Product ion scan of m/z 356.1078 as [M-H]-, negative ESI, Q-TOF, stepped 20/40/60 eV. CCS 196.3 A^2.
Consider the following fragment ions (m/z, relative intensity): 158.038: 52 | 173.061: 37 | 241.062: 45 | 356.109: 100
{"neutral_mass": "357.1147", "formula": "C18H19N3O3S", "fragments": "173.061 C11H9O2-", "smiles": "CCc1ccc2oc(C(=O)Nc3nnc(CC(C)C)s3)cc(=O)c2c1"}
